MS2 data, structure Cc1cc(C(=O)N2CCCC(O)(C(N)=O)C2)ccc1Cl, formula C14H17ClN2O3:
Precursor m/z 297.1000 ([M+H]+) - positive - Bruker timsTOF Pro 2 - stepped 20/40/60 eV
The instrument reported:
297.1007 (13), 252.0792 (12), 153.0111 (100), 127.0872 (8), 125.0159 (54), 99.0002 (6), 89.0394 (11), 84.0815 (2)
Ion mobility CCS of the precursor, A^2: 166.8
